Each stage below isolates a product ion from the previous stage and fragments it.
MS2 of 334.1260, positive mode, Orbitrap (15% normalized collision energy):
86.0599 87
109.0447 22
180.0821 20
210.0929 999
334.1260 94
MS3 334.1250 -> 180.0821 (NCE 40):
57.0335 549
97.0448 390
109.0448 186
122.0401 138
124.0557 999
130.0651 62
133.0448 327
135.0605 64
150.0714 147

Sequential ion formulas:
C18H18F2NO3+ -(C8H7FO2)-> C10H11FNO+
PRECURSOR_TYPE: [M+H]+. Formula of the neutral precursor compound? C18H17F2NO3. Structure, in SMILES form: OCC12COC(c3ccc(F)cc3)N1C(c1ccc(F)cc1)OC2.
